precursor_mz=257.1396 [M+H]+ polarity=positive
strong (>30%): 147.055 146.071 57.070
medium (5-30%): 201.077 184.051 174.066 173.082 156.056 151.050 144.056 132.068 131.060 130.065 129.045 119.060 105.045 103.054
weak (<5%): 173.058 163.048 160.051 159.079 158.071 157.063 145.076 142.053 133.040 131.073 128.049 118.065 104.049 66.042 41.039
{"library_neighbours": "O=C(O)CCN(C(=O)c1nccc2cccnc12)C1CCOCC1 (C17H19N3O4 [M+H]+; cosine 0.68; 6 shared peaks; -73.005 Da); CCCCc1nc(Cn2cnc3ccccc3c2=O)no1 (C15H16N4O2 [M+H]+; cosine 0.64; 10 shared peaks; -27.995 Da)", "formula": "C14H16N4O", "groups": "benzene ring, imidazole, pyrazole", "smiles": "CC(C)(C)n1cc(-c2cccc3[nH]c(=O)[nH]c23)cn1", "instrument": "Orbitrap ID-X", "collision_energy": "NCE 60"}
